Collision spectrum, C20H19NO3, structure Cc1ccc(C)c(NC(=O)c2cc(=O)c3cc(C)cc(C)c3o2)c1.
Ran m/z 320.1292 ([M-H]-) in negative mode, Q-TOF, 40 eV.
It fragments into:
129.0714 6
131.0499 2
172.0542 5
173.0607 100
